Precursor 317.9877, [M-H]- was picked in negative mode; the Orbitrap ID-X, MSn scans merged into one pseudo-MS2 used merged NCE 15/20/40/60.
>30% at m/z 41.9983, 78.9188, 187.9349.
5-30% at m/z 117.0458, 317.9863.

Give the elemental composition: C13H10BrN3O2
So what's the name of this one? 5-BROMO-N-[(1H-INDAZOL-3-YL)METHYL]FURAN-2-CARBOXAMIDE
Report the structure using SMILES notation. O=C(NCc1[nH]nc2ccccc12)c1ccc(Br)o1
